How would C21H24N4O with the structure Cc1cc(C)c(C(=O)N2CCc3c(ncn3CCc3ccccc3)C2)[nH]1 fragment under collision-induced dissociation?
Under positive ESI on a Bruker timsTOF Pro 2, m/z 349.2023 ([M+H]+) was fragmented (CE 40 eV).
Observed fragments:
95.060 35 C5H7N2+
105.070 421 C8H9+
122.060 102 C7H8NO+
124.087 42 C6H10N3+
199.124 127 C13H15N2+
228.150 999 C14H18N3+
